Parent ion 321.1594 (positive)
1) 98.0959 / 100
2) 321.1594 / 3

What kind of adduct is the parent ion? [M+H]+
Elemental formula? C20H20N2O2
Enter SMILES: O=C(CN1CCCCC1)Nc1cccc2c1C(=O)c1ccccc1-2
MS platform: Orbitrap ID-X
Energy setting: 30% (normalized)
